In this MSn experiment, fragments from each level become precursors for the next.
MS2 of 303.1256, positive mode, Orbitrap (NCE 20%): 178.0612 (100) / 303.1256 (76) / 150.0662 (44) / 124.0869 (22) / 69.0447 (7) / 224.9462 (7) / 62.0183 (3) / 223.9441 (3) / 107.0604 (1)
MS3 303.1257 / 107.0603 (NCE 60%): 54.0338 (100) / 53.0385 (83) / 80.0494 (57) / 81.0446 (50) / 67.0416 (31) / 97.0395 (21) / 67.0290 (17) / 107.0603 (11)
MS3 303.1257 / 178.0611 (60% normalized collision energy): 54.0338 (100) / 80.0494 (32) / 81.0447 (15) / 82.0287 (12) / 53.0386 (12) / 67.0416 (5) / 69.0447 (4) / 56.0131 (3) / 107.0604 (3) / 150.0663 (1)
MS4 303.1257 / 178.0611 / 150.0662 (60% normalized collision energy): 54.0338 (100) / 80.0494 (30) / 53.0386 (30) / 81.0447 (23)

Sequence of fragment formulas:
C15H16FN4O2+, minus C9H9FN2O2 gives C6H7N2+
C15H16FN4O2+, minus C7H8FN gives C8H8N3O2+, minus CO gives C7H8N3O+
Adduct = [M+H]+
Formula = C15H15FN4O2
Smiles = Cc1ccc(F)c(N2C(=O)NC(C)(Cn3cccn3)C2=O)c1
